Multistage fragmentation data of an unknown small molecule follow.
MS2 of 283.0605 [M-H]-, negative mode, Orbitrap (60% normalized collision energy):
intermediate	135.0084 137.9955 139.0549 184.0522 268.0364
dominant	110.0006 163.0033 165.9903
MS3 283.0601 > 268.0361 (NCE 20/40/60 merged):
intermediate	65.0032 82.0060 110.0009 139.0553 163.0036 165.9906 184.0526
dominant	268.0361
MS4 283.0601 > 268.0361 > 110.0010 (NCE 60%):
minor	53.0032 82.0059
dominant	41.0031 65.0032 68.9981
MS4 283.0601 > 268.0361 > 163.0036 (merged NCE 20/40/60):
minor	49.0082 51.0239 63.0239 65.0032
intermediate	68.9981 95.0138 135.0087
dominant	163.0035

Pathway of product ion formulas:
C16H11O5- -(CH3)-> C15H8O5- -(C7H5O)-> C8H3O4-
Question: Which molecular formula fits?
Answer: C16H12O5
Question: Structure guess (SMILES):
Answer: COc1c(O)cc(O)c2c(=O)cc(-c3ccccc3)oc12
Question: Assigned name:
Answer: Wogonin
Question: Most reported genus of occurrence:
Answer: Scutellaria
